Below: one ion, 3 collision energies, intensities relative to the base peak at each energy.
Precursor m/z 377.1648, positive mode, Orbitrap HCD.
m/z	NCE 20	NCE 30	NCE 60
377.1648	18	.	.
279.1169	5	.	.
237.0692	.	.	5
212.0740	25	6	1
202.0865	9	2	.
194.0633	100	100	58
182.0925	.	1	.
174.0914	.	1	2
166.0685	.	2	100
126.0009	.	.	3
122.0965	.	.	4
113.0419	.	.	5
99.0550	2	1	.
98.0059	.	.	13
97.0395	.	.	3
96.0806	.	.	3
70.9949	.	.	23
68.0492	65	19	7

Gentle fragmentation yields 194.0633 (C10H12NOS+) as the main ion, while stronger fragmentation makes 166.0685 (C9H12NS+) the main ion.
Adduct: [M+H]+
Fragments: 194.0633 C10H12NOS+; 166.0685 C9H12NS+; 98.0059 C4H4NS+; 68.0492 C4H6N+
Formula: C18H24N4O3S
Smiles: CCc1nnc(C2CC(O)CN2C(=O)c2sc(C3CCCC3)nc2C)o1
